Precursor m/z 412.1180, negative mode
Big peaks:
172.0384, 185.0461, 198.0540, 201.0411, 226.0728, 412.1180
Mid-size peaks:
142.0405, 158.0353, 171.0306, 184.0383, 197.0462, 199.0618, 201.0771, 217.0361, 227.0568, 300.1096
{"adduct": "[M-H]-", "formula": "C20H20ClN5O3", "groups": "tertiary amine, aniline nitrogen, nitro, benzene ring, piperazine, pyrimidine, aryl chloride", "smiles": "CC(c1ccccc1Cl)N1CCN(c2cc3nc[nH]c(=O)c3cc2[N+](=O)[O-])CC1", "instrument": "Orbitrap ID-X", "collision_energy": "NCE 45%"}
